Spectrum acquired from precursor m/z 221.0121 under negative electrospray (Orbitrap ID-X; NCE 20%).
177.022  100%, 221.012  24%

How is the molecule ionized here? [M-H]-. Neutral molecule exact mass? 222.0196. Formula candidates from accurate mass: C10H7ClN2O2 (-1.0 ppm), C8H3FN4O3 (+2.1 ppm), C5H4F2N4O4 (-3.1 ppm); 9 CHNOPSFCl formulas within 5 ppm. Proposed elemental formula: C10H7ClN2O2. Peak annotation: 177.022 C9H6ClN2-. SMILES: O=C(O)c1cn[nH]c1-c1ccc(Cl)cc1.
